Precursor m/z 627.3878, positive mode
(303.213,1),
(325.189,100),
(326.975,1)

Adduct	[2M+Na]+
Formula	C18H26N2O2
Instrument	Bruker timsTOF Pro 2
Collision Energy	40 eV
Ccs	251.9
